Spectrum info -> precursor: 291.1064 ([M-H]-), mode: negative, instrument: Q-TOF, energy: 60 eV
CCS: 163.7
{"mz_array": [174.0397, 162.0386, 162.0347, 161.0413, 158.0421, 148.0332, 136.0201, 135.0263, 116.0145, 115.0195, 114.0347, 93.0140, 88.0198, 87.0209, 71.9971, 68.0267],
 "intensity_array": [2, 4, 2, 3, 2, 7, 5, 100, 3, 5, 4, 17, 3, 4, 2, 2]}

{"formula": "C14H14F2N4O", "smiles": "O=C(Cn1ccnn1)NC1(c2ccc(F)cc2F)CCC1"}
